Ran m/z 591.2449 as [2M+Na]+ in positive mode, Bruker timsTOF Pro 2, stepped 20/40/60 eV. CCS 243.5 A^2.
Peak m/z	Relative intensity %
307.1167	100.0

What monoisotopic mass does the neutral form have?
284.1273
Provide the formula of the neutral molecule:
C15H16N4O2
Label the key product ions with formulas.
307.1167 C15H16N4NaO2+
